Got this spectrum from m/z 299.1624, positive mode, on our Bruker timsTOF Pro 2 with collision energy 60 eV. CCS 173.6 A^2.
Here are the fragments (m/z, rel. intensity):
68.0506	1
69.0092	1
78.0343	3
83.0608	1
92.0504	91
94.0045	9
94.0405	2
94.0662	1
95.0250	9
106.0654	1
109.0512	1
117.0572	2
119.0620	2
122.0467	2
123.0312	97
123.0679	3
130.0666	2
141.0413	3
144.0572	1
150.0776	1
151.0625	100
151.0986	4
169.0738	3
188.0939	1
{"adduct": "[M+H]+", "formula": "C15H18N6O", "smiles": "O=C(c1nc2n(n1)CCCN2)N(Cc1cccnc1)C1CC1", "name": "N-cyclopropyl-N-[(pyridin-3-yl)methyl]-4H,5H,6H,7H-[1,2,4]triazolo[1,5-a]pyrimidine-2-carboxamide"}
